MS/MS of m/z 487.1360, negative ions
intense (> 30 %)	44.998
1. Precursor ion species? [M+HCOO]-
2. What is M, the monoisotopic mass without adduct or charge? 442.1374
3. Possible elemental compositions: C22H28ClFO4S (-0.7 ppm), C20H24F2N2O5S (+0.9 ppm), C15H22N8O6S (-1.1 ppm), C16H23N6O7P (+2.7 ppm); 139 CHNOPSFCl formulas within 5 ppm
4. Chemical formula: C20H24F2N2O5S
5. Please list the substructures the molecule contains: amide; lactam; sulfone; benzene ring; piperidine; morpholine; pyrrolidine
6. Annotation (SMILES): CC1OC2(CC3CCC(C2)N3C(=O)c2ccccc2S(=O)(=O)C(F)F)CN(C)C1=O
7. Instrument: Orbitrap ID-X
8. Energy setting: NCE 15%
